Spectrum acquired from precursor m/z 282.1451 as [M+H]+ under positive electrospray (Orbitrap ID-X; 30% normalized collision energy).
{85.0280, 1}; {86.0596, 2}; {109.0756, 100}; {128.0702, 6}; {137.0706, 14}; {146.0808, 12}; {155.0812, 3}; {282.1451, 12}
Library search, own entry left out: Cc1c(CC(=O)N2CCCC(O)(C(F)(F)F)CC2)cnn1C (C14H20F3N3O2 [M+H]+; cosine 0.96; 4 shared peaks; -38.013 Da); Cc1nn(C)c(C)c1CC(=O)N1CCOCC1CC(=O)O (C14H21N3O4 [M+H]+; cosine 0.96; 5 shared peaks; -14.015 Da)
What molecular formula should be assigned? C13H19N3O4
Resolved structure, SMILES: Cc1n[nH]c(C)c1CC(=O)N1CCOC(CC(=O)O)C1
